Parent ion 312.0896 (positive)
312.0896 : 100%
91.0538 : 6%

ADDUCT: [M+H]+
CANDIDATE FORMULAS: C17H14ClN3O (-0.7 ppm), C14H17NO5S (-1.4 ppm), C9H18ClN5O3S (+1.4 ppm), C14H15ClFN3O2 (-4.4 ppm); 22 CHNOPSFCl formulas within 5 ppm
FORMULA: C17H14ClN3O
DIAGNOSTIC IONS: 91.0538 = benzyl/tropylium
SMILES: O=c1c(Cl)c(NCc2ccccc2)cnn1-c1ccccc1
INSTRUMENT: Orbitrap ID-X
COLLISION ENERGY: NCE 20%
